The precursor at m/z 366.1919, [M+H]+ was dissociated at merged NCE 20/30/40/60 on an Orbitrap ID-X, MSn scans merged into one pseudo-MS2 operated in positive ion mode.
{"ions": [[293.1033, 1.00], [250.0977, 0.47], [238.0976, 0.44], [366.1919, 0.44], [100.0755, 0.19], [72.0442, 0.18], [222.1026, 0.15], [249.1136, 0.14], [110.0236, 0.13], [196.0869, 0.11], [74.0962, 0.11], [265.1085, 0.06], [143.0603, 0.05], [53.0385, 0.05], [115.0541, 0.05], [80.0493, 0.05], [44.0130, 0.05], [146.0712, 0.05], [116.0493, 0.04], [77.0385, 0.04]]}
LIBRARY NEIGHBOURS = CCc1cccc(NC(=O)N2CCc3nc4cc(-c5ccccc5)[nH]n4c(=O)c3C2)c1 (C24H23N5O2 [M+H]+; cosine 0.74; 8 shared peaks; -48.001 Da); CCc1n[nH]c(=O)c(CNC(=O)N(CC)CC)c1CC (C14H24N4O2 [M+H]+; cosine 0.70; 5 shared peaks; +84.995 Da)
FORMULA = C20H23N5O2
SMILES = CCN(CC)C(=O)N1CCc2nc3cc(-c4ccccc4)[nH]n3c(=O)c2C1
